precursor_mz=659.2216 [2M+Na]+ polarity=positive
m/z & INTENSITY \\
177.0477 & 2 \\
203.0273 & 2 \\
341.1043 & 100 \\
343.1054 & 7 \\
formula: C15H18N4O2S
fragments: 341.1043 C15H18N4NaO2S+
instrument: Bruker timsTOF Pro 2
collision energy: 20/40/60 eV combined
ccs: 235.6
